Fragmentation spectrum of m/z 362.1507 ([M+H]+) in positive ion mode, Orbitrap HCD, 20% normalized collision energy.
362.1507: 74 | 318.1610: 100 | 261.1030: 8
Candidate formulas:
C16H22F3N3OS (-0.4 ppm), C18H20FN3O4 (-1.0 ppm), C21H19N3O3 (+2.2 ppm), C14H29Cl2NO5 (+3.2 ppm), C19H16FN7 (-4.7 ppm); 41 CHNOPSFCl formulas within 5 ppm
Q: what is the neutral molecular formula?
C18H20FN3O4
Structure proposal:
CC1COc2c(N3CCN(C)CC3)c(F)cc3c(=O)c(C(=O)O)cn1c23
What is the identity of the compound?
Levofloxacin
Has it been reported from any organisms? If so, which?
Streptomyces hygroscopicus
